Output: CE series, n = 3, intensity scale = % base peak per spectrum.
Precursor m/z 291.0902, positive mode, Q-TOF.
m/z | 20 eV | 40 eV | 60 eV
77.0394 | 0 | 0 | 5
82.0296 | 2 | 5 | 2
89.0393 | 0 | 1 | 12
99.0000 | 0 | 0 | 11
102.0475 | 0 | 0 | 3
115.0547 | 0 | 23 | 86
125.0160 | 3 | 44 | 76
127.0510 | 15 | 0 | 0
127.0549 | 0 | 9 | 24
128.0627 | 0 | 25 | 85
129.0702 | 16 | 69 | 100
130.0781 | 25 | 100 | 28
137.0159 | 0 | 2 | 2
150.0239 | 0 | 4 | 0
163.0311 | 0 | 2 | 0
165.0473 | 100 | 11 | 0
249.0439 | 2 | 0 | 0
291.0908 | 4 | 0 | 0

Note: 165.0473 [C10H10Cl+] is the top peak at low CE, replaced by 129.0702 [C10H9+] once the energy is high.
Adduct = [M+H]+
Fragments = 165.0473 C10H10Cl+; 130.0781 C10H10+; 129.0702 C10H9+; 128.0627 C10H8+; 127.0549 C10H7+; 127.0510 C5H7N2O2+; 125.0160 C7H6Cl+; 115.0547 C9H7+
Formula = C15H15ClN2O2
Smiles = Cc1cc(C(=O)NC2CC(c3ccccc3Cl)C2)on1
